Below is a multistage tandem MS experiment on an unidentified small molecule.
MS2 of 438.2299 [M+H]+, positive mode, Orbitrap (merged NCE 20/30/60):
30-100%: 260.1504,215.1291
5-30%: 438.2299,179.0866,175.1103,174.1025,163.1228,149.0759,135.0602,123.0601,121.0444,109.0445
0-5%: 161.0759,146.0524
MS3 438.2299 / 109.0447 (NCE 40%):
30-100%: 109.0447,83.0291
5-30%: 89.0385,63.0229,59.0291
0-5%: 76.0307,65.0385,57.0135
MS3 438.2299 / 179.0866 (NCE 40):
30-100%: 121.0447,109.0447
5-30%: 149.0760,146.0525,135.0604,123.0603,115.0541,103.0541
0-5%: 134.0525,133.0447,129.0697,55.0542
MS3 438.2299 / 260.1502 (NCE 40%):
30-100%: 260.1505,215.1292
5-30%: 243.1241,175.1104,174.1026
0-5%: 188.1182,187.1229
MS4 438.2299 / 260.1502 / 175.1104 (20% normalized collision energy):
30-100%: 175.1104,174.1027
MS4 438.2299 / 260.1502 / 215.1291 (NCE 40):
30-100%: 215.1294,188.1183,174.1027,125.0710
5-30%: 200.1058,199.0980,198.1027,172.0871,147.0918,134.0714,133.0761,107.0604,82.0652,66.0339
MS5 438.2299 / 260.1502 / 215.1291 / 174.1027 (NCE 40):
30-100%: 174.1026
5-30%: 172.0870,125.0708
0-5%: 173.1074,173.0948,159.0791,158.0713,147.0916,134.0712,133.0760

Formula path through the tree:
C24H29FN5O2+, minus C17H23N5O2 gives C7H6F+
C24H29FN5O2+, minus C13H17N5O gives C11H12FO+
C24H29FN5O2+, minus C11H11FO gives C13H18N5O+, minus CH3NO gives C12H15N4+, minus C2H3N gives C10H12N3+
FORMULA: C24H28FN5O2
SMILES: Cc1cc(C)nc(-n2nc(C)c(CC(=O)NC3(c4ccc(F)cc4)CCOCC3)c2C)n1
